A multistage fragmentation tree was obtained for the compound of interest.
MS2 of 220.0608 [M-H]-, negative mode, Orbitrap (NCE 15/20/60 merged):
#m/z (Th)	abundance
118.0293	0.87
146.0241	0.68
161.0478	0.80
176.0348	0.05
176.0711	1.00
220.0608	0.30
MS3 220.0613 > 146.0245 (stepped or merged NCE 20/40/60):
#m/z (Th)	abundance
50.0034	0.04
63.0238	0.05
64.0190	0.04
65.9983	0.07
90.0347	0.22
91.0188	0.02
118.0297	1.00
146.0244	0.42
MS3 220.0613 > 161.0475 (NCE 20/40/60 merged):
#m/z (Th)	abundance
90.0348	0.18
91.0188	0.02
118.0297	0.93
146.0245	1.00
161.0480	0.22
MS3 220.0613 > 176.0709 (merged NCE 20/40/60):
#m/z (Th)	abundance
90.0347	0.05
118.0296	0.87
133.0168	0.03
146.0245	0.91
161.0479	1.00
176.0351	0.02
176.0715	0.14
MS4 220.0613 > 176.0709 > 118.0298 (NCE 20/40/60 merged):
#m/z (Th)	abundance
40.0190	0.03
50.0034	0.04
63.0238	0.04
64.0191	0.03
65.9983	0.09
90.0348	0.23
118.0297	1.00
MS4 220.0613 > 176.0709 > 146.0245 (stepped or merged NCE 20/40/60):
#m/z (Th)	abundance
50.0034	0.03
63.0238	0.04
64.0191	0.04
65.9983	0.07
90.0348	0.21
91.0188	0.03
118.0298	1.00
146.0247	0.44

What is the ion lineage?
C11H10NO4- -(C3H6O2)-> C8H4NO2-
C11H10NO4- -(C2H3O2)-> C9H7NO2-
C11H10NO4- -(CO2)-> C10H10NO2- -(C3H6O)-> C7H4NO-
C11H10NO4- -(CO2)-> C10H10NO2- -(C2H6)-> C8H4NO2-
Q: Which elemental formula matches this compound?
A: C11H11NO4
Q: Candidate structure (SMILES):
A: O(C)c1cc(OC)cc2cc(C(=O)O)[nH]c12
